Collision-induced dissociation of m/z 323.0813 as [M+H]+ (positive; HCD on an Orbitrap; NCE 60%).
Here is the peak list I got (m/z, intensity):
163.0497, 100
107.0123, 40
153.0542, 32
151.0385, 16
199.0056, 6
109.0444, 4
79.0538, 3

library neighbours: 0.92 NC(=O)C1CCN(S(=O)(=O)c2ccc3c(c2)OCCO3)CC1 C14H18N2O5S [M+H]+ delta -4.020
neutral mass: 322.0736
formula: C13H14N4O4S
fragments: 199.0056 C8H7O4S+, 107.0123 C6H3O2+
rdbe: 9
smiles: O=S(=O)(c1ccc2c(c1)OCCO2)N1CC(n2ccnn2)C1
